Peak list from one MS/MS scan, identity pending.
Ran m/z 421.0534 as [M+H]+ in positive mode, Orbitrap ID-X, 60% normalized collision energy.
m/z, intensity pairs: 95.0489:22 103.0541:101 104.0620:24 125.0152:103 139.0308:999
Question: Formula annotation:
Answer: C20H18Cl2N2O2S
Question: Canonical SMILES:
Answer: Cc1cc(Cl)ccc1CN(Cc1ccc(Cl)cc1)Cc1ccc([N+](=O)[O-])s1
